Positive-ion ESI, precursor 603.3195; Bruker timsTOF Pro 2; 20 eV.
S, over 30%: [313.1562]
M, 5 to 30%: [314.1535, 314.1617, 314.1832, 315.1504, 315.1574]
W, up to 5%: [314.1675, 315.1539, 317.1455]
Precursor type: [2M+Na]+
What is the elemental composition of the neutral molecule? C13H26N2O3S
